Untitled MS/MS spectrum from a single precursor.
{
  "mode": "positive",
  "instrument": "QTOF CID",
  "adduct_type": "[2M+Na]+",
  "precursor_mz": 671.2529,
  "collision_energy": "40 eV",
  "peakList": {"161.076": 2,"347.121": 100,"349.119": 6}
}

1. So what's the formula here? C16H21FN2O2S
2. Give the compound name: N-(7-fluoro-2,3,4,5-tetrahydro-1-benzoxepin-5-yl)-1,4-thiazepane-4-carboxamide
3. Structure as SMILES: O=C(NC1CCCOc2ccc(F)cc21)N1CCCSCC1
